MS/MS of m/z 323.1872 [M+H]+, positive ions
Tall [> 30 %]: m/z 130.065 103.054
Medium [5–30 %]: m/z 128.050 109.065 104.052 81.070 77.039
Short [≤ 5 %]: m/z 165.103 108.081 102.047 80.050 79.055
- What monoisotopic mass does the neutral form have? 322.1794
- Formula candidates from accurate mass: C19H22N4O (+1.7 ppm), C19H30S2 (+3.2 ppm), C15H30O5S (-4.6 ppm); 25 CHNOPSFCl formulas within 10 ppm
- Formula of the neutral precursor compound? C19H22N4O
- Exercise: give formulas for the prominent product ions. 130.065 C9H8N+; 128.050 C9H6N+; 103.054 C8H7+; 81.070 C6H9+; 77.039 C6H5+
- Unsaturation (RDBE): 11
- Annotated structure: Cc1nnc(C23CCCC2CN(Cc2ccc(C#N)cc2C)C3)o1
- Instrument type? Bruker timsTOF Pro 2
- Energy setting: 60 eV
- CCS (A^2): 183.1
